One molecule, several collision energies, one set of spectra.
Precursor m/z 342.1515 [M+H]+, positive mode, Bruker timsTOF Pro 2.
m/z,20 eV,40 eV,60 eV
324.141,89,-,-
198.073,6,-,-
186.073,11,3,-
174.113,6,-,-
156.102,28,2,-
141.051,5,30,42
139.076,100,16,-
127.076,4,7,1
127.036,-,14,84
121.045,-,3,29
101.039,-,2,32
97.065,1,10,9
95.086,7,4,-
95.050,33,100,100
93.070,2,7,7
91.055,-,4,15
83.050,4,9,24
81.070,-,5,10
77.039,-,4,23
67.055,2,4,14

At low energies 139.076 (C8H11O2+) dominates the spectrum; 95.050 (C6H7O+) does so at high energies.
FRAGMENTS: 324.141 C17H20F2NO3+; 186.073 C9H10F2NO+; 156.102 C8H14NO2+; 141.051 C8H7F2+; 139.076 C8H11O2+; 127.036 C7H5F2+; 101.039 C8H5+; 95.050 C6H7O+
FORMULA: C17H21F2NO4
SMILES: O=C(CCc1ccc(F)cc1F)NCC(C(=O)O)C1CCOCC1
